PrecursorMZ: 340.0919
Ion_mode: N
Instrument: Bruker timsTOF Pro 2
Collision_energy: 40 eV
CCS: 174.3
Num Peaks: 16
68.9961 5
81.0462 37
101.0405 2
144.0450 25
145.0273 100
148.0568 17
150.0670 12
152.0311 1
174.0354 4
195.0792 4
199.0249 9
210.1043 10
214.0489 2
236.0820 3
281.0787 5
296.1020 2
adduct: [M-H]-
formula: C15H14F3N3O3
smiles: CC(NC(=O)c1c(C(=O)O)cnn1C)c1ccccc1C(F)(F)F
